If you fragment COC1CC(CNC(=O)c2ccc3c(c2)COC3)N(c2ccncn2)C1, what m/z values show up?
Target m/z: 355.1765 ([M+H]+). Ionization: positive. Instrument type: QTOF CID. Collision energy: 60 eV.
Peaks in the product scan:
91.055=100 "C7H7+",119.050=78 "C8H7O+",147.045=30 "C9H7O2+",160.088=19 "C9H10N3+",137.059=16,108.056=12 "C5H6N3+",80.038=7 "C4H4N2+"
